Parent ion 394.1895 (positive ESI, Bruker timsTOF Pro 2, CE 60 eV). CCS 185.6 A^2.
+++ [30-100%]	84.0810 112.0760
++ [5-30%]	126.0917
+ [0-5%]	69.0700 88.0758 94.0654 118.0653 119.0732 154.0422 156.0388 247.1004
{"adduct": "[M+H]+", "candidate_formulas": "C20H28ClN3O3 (+0.8 ppm), C18H30ClF2N3S (+1.3 ppm), C11H29F2N7O2S2 (+7.6 ppm); 83 CHNOPSFCl formulas within 10 ppm", "formula": "C20H28ClN3O3", "fragments": "126.0917 C7H12NO+; 112.0760 C6H10NO+; 84.0810 C5H10N+", "smiles": "CC(=O)N1CCCC(C(=O)NCC(c2ccccc2Cl)N2CCOCC2)C1"}
